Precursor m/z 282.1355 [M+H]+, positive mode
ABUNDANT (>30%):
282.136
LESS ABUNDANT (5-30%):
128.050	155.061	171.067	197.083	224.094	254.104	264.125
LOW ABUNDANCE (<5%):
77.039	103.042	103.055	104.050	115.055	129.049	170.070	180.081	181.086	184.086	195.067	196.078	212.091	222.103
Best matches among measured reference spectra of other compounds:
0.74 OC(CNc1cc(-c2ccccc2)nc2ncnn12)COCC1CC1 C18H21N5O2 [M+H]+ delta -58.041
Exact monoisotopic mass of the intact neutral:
281.1277
Formula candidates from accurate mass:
C15H15N5O (+2.0 ppm), C15H23NS2 (+3.7 ppm), C10H21FN3O3P (-7.9 ppm), C9H20ClN5O3 (+9.8 ppm); 18 CHNOPSFCl formulas within 10 ppm
Elemental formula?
C15H15N5O
Determine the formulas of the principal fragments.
224.094 C12H10N5+, 197.083 C11H9N4+, 171.067 C9H7N4+
Unsaturation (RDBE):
11
Write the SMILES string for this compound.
OC1CCN(c2cc(-c3ccccc3)nc3ncnn23)C1
MS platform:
Bruker timsTOF Pro 2
Collision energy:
stepped 20/40/60 eV
CCS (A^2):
166.1
